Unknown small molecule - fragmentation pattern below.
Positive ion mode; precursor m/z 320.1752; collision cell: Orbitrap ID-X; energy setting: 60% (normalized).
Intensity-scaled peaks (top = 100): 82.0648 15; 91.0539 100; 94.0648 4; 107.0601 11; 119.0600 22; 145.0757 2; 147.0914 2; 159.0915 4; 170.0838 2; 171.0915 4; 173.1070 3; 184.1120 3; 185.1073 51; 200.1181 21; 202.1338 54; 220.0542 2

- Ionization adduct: [M+H]+
- what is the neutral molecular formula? C20H21N3O
- Putative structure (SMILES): O=C(Cc1ccccc1)N1CCC(c2nc3ccccc3[nH]2)CC1
